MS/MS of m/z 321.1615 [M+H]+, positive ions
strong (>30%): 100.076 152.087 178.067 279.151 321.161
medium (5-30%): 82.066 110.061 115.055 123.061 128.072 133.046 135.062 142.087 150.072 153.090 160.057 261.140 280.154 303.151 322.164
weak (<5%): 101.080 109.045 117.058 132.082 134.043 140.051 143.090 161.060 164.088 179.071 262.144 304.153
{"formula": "C17H21FN2O3", "groups": "amide; alcohol; benzene ring; piperidine; aryl fluoride", "smiles": "CC(=O)N1CCCC(O)(C(=O)N2CCc3cc(F)ccc3C2)C1", "name": "1-[3-(6-fluoro-1,2,3,4-tetrahydroisoquinoline-2-carbonyl)-3-hydroxypiperidin-1-yl]ethan-1-one", "instrument": "Bruker timsTOF Pro 2", "collision_energy": "stepped 20/40/60 eV", "ccs": "172.6"}
